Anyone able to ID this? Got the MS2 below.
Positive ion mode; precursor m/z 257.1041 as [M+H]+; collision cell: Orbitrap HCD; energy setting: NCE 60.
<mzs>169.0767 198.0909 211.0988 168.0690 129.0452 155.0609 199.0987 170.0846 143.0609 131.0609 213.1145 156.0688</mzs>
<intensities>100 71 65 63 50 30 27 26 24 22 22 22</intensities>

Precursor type [M+H]+; M(neutral) = 257.1041 - 1.0073 = 256.0968 Da.
Formula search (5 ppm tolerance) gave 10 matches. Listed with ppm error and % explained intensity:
C10H21FO2S2 +0.5 ppm, 4%
C10H13FN4O3 -1.3 ppm, 4%
C13H12N4O2 +3.1 ppm, 100%
C11H17N2O3P -3.3 ppm, 4%
C9H17FO7 +3.9 ppm, 35%
Fragment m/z 129.0452 (C8H5N2+) is derivable from C13H12N4O2 only; C9H17FO7 lacks the atoms for it.
Selected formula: C13H12N4O2 (error +3.1 ppm, RDBE 10).
Main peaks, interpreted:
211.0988 C12H11N4+, loss of formic acid (or H2O + CO) (CH2O2)
199.0987 C11H11N4+, loss of C2H2O2
143.0609 C9H7N2+, loss of C4H6N2O2
131.0609 C8H7N2+, loss of C5H6N2O2
129.0452 C8H5N2+, loss of C5H8N2O2
For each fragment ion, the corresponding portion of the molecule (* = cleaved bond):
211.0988 *Cn1c(-c2ccn(C)n2)nc2ccccc21
199.0987 *n1c(-c2ccn(C)n2)nc2ccccc21
131.0609 *Cn1c(*)nc2ccccc21
129.0452 *Cn1c(*)nc2ccccc21
Match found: C13H12N4O2 / Cn1ccc(-c2nc3ccccc3n2CC(=O)O)n1
